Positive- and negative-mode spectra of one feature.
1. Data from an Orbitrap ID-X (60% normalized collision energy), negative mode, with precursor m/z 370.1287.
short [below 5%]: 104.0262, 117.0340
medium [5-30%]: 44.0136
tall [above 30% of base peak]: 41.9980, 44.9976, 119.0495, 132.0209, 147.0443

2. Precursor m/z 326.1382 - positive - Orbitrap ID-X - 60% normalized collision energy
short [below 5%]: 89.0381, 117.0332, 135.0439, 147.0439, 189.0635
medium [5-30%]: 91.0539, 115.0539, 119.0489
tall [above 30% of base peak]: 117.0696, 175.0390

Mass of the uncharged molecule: 325.1305 from 370.1287 as [M+HCOO]-, 325.1309 from 326.1382 as [M+H]+.
1. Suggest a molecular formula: C19H19NO4
2. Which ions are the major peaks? from the [M+HCOO]- precursor, 147.0443 C9H7O2-, 132.0209 C8H4O2-, 119.0495 C8H7O-, 44.0136 CH2NO-, 41.9980 CNO-
3. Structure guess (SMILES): COc1cccc2cc(C(=O)NCCC(O)c3ccccc3)oc12
